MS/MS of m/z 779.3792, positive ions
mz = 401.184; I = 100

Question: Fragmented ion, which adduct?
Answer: [2M+Na]+
Question: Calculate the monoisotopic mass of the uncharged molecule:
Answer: 378.1943
Question: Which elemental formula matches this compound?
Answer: C23H26N2O3
Question: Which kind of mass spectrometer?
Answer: Bruker timsTOF Pro 2
Question: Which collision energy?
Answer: 40 eV
Question: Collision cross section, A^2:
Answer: 280.1
